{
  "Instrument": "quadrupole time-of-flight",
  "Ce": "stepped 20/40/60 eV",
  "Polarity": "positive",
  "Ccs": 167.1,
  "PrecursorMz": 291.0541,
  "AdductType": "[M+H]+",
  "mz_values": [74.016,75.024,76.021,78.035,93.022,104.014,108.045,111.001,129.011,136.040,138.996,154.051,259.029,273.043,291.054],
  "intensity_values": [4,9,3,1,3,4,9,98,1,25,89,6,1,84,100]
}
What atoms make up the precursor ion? C14H12ClN2O3+. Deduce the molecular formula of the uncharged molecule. C14H11ClN2O3. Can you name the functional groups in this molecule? ester; amide; methoxy; benzene ring; pyridine; aryl chloride. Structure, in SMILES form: COC(=O)c1ccnc(NC(=O)c2cccc(Cl)c2)c1.
